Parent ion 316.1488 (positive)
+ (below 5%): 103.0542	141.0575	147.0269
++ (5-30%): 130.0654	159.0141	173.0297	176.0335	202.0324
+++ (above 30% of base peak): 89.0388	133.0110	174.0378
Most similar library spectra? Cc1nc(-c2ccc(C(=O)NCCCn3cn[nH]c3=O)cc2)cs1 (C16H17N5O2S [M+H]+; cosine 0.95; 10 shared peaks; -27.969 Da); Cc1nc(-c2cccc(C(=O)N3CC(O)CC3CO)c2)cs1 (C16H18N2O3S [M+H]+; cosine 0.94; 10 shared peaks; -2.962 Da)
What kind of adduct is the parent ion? [M+H]+
What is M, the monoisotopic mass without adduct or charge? 315.1405
Predicted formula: C17H21N3OS
Ion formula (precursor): C17H22N3OS+
Annotate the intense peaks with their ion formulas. 174.0378 C10H8NS+; 173.0297 C10H7NS+; 89.0388 C7H5+
Loss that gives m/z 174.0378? C7H14N2O
Best-matching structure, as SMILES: Cc1nc(-c2ccc(C(=O)N3CCNC(C)(C)C3)cc2)cs1
MS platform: Bruker timsTOF Pro 2
Which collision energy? 60 eV
Collision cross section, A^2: 183.5
